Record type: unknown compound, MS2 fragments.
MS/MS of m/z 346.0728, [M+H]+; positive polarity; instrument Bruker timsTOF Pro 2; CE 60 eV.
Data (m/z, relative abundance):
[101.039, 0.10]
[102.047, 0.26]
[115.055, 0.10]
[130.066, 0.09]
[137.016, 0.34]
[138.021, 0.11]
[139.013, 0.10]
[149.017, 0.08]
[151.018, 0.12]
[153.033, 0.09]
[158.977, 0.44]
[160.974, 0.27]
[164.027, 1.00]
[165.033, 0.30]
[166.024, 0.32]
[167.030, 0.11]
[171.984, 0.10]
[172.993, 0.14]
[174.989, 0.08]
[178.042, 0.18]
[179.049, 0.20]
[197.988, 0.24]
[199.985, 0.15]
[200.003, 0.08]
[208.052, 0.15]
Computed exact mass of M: 345.0647
Formula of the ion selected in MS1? C14H18Cl2N3O3+
Product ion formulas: 164.027 C9H7ClN+; 158.977 C7H5Cl2+; 137.016 C8H6Cl+
What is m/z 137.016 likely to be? C8H6Cl+
Interpret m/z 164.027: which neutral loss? C5H11ClN2O3
Elemental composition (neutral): C14H17Cl2N3O3
What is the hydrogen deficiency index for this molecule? 7
Which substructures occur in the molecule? amide, tertiary amine, urea, benzene ring, morpholine, aryl chloride
Can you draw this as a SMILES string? NC(=O)NC(=O)CCN1CCOC(c2ccc(Cl)c(Cl)c2)C1
